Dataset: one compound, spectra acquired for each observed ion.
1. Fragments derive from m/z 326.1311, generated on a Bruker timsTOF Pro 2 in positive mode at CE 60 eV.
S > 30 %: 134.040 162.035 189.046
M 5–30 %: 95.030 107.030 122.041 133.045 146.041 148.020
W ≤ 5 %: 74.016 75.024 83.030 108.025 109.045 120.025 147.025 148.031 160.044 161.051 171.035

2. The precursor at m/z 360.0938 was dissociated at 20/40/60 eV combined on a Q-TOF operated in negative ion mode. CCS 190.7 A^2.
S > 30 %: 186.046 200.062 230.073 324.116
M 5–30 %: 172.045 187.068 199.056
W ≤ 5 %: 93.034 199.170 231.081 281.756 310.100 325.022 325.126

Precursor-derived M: 325.1238 from 326.1311 as [M+H]+, 325.1244 from 360.0938 as [M+Cl]-.
Q: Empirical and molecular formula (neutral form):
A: C18H16FN3O2
Q: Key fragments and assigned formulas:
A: from the [M+H]+ precursor, 189.046 C10H6FN2O+; 146.041 C9H5FN+; 95.030 C6H4F+
Q: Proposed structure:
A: O=C(NCCOc1ccccc1)c1c[nH]nc1-c1ccc(F)cc1
